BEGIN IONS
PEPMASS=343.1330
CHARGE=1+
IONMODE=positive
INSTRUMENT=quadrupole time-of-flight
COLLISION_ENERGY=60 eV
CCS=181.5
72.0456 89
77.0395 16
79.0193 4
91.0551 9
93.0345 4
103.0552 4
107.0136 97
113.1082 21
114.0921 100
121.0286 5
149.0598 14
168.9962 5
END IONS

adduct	[M+H]+
diagnostic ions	77.0395 = phenyl
formula	C15H22N2O5S
rdbe	6
groups	amide; sulfonamide; benzene ring
smiles	CN(C)C(=O)CCCNS(=O)(=O)c1ccc2c(c1)OCCCO2
name	4-(3,4-dihydro-2H-1,5-benzodioxepine-7-sulfonamido)-N,N-dimethylbutanamide
